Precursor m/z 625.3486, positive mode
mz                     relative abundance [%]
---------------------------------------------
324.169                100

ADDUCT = [2M+Na]+
NEUTRAL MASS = 301.1790
FORMULA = C17H23N3O2
FRAGMENTS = 324.169 C17H23N3NaO2+
RDBE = 8
INSTRUMENT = Bruker timsTOF Pro 2
COLLISION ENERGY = stepped 20/40/60 eV
CCS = 248.7
